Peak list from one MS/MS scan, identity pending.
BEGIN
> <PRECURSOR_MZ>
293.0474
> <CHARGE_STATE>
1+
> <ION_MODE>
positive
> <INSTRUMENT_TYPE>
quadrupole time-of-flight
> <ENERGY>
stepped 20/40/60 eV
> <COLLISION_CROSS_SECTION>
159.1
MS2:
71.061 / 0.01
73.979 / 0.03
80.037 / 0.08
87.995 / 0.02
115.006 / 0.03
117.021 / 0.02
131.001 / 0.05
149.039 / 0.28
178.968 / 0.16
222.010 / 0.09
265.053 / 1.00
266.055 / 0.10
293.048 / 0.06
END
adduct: [M+H]+
neutral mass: 292.0397
fragments: 265.053 C8H14ClN4O2S+, 222.010 C6H9ClN3O2S+, 178.968 C4H4ClN2O2S+, 149.039 C4H9N2O2S+, 80.037 C4H4N2+
formula: C9H13ClN4O3S
rdbe: 5
smiles: CC1C(=O)NCCN1S(=O)(=O)c1c(Cl)cnn1C
